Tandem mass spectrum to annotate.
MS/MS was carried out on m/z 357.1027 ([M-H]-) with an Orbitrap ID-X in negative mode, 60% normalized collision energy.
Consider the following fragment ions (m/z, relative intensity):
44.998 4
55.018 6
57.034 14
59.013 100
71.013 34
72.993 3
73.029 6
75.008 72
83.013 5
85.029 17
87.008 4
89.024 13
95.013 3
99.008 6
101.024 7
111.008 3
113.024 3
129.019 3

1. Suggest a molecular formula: C12H22O12
2. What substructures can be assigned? carboxylic acid, alcohol, glycoside
3. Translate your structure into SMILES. O=C(O)C(O)C(O)C(OC1OC(CO)C(O)C(O)C1O)C(O)CO
4. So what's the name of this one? Lactobionic acid
